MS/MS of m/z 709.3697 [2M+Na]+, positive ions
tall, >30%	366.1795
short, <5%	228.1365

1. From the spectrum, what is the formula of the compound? C19H25N3O3
2. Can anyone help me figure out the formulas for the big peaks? 366.1795 C19H25N3NaO3+
3. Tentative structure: O(C)c1ccc(C2CCCCCN2C(=O)NCc2cc(C)on2)cc1
4. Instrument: Bruker timsTOF Pro 2
5. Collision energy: stepped 20/40/60 eV
6. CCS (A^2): 269.8
